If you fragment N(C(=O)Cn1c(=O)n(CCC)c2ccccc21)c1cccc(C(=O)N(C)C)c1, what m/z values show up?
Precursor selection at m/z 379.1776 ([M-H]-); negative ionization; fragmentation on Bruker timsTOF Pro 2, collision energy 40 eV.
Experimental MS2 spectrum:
strong (> 30 %): [175.088 [C10H11N2O-]]
medium (5–30 %): [163.088 [C9H11N2O-] 117.046 [C7H5N2-] 133.042 [C7H5N2O-] 187.087 [C11H11N2O-] 379.179 [C21H23N4O3-]]
weak (≤ 5 %): [159.091 [C10H11N2-] 132.033 [C7H4N2O-] 215.083 [C12H11N2O2-] 145.077 [C9H9N2-] 146.048 [C8H6N2O-] 189.104 [C11H13N2O-]]
